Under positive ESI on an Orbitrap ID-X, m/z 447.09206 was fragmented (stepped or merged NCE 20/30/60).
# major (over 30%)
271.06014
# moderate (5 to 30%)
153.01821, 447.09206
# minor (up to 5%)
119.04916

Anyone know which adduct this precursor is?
[M+H]+
Based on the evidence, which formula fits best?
C21H18O11
Precursor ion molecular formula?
C21H19O11+
Exercise: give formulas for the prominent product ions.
271.06014 C15H11O5+, 153.01821 C7H5O4+
Ontology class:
Flavonoids / Flavonoid glycosides
Biosynthetic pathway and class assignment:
Shikimates and Phenylpropanoids; Flavonoids; Flavones
SMILES:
O=C(O)C1OC(Oc2cc(O)c3c(=O)cc(-c4ccc(O)cc4)oc3c2)C(O)C(O)C1O
Identify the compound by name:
apigenin-7-O-glucuronide
